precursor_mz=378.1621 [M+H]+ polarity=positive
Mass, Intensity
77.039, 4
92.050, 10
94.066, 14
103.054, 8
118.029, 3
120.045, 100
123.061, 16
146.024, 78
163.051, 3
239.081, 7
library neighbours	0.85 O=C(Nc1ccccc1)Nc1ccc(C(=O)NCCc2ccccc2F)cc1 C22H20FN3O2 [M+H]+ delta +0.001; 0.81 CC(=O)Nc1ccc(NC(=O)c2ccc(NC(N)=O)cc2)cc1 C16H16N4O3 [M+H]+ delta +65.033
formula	C22H20FN3O2
fragments	239.081 C14H11N2O2+; 146.024 C8H4NO2+; 123.061 C8H8F+; 120.045 C7H6NO+; 103.054 C8H7+; 94.066 C6H8N+; 92.050 C6H6N+; 77.039 C6H5+
rdbe	14
groups	amide; urea; benzene ring; aryl fluoride
smiles	O=C(Nc1ccccc1)Nc1ccc(C(=O)NCCc2cccc(F)c2)cc1
instrument	Bruker timsTOF Pro 2
collision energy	40 eV
ccs	199.3
